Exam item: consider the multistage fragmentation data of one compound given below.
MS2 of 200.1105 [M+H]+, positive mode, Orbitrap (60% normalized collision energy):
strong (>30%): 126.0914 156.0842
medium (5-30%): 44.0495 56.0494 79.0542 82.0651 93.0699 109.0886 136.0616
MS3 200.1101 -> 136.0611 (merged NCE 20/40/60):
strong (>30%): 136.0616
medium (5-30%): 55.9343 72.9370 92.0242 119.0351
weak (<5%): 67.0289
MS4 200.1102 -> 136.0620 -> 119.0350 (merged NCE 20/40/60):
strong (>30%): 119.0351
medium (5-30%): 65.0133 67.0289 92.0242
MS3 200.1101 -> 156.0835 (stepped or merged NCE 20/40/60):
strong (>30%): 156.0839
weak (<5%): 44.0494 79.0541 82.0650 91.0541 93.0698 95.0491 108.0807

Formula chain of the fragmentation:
C10H18NOS+ -(C2H4O)-> C8H14NS+
What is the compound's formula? C10H17NOS. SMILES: C1CC2CCN1CC21CSC(C)O1. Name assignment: Cevimeline.
